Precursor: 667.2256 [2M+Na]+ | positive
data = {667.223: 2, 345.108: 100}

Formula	C16H14N6O2
Precursor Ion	C32H28N12NaO4+
Fragments	345.108 C16H14N6NaO2+
Instrument	Bruker timsTOF Pro 2
Collision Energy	20/40/60 eV combined
Ccs	239.2
